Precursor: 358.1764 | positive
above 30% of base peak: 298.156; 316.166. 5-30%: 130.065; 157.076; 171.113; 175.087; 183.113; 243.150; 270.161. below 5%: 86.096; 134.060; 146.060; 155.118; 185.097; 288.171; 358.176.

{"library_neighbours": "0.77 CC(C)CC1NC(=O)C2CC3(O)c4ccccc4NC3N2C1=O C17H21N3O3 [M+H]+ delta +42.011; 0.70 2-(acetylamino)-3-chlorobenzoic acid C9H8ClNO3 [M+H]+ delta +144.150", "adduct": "[M+H]+", "candidate_formulas": "C11H25ClFN7O3 (-0.1 ppm), C19H23N3O4 (+0.7 ppm), C20H19N7 (-3.0 ppm); 27 CHNOPSFCl formulas within 5 ppm", "formula": "C19H23N3O4", "fragments": "316.166 C17H22N3O3+; 298.156 C17H20N3O2+; 270.161 C16H20N3O+; 171.113 C8H15N2O2+; 157.076 C10H9N2+", "class": "Indoles and derivatives / Pyrroloindoles", "smiles": "CC(=O)N1c2ccccc2C2(O)CC3C(=O)NC(CC(C)C)C(=O)N3C12", "name": "Protubonine A", "instrument": "Orbitrap ID-X", "collision_energy": "30% (normalized)"}
